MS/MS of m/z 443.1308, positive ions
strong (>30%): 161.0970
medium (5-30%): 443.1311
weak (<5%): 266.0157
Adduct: [M+H]+
Neutral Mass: 442.1230
Formula: C22H23ClN4O2S
Fragments: 161.0970 C11H13O+
Smiles: c1(-c2nnc(SCC(=O)NC(c3ccc(OC)cc3)C3CC3)n2C)ccc(Cl)cc1
Instrument: Bruker timsTOF Pro 2
Collision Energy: 20 eV
Ccs: 212.6
